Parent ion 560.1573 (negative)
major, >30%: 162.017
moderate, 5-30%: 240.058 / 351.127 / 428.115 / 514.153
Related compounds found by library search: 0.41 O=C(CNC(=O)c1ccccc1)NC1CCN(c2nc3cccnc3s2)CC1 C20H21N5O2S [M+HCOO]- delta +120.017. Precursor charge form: [M+HCOO]-. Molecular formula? C27H25ClF3N3O2. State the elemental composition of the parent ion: C28H26ClF3N3O4-. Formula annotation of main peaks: 514.153 C27H24ClF3N3O2-, 240.058 C15H11ClN-, 162.017 C6H3F3NO-. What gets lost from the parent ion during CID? CH2O2 (formic acid from the adduct) to 514.153. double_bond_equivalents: 15. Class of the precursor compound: Phenylpropanoids and polyketides / Stilbenes. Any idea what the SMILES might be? CC(NC(=O)C(C)(C)Oc1ccc(C(F)(F)F)cn1)C(Cc1ccc(Cl)cc1)c1cccc(C#N)c1. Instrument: Orbitrap ID-X. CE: NCE 20.
